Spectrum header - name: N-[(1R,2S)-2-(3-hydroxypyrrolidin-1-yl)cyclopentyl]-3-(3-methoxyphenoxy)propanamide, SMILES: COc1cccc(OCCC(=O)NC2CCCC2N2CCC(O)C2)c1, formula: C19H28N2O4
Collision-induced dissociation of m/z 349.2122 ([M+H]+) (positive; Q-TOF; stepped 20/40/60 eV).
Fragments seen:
# major [> 30 %]
349.2129	262.1443	84.0809
# moderate [5–30 %]
179.0707	138.0918	137.0599	125.0600	107.0492	72.0446	67.0544
# minor [≤ 5 %]
178.0873	154.1231	109.0650	85.0648	77.0386
